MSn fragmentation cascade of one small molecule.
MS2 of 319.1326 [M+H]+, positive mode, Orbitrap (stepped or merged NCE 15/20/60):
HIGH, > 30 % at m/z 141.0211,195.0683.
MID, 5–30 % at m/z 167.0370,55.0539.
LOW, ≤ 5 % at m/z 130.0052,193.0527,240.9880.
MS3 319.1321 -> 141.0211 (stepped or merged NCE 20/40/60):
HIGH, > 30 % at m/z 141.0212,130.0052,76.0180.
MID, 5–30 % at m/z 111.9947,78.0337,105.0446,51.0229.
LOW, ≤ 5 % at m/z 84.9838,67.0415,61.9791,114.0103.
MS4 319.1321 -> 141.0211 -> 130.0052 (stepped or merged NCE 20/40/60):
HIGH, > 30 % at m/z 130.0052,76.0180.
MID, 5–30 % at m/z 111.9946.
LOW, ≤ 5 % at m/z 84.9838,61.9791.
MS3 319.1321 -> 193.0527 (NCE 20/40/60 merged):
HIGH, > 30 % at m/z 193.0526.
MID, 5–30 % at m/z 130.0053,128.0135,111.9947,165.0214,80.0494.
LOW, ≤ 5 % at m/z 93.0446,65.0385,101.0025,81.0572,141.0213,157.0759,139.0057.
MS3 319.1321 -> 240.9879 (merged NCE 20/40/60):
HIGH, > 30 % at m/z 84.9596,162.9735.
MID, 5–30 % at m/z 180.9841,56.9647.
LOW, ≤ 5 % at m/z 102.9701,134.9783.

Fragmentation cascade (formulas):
C16H20ClN4O+ -(C10H14N2O)-> C6H6ClN2+
C16H20ClN4O+ -(C6H10N2O)-> C10H10ClN2+
formula: C16H19ClN4O
smiles: CCc1cnc(OC2CCN(c3ncccc3Cl)CC2)nc1
